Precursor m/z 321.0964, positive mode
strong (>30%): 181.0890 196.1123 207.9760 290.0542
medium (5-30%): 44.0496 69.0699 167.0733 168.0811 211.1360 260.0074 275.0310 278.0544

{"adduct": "[M+H]+", "formula": "C16H21BrN2", "precursor_ion": "C16H22BrN2+", "class": "Tryptamines and derivatives", "smiles": "C=CC(C)(C)c1[nH]c2cc(Br)ccc2c1CCNC", "name": "desformylflustrabromine", "instrument": "Orbitrap ID-X", "collision_energy": "merged NCE 20/30/60"}
